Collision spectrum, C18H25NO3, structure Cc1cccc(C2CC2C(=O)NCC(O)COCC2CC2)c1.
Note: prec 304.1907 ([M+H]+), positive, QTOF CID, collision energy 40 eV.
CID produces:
91.0545; 17 C7H7+
92.0707; 4 C3H10NO2+
105.0703; 4 C8H9+
115.0544; 19 C9H7+
116.0620; 11 C9H8+
128.0623; 3 C10H8+
129.0701; 8 C10H9+
131.0859; 87 C10H11+
141.0704; 100 C11H9+
143.0859; 3 C11H11+
144.0576; 86 C10H8O+
146.1179; 2 C7H16NO2+
159.0812; 78 C11H11O+
169.0761; 6
171.0811; 3 C12H11O+
CCS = 182.8
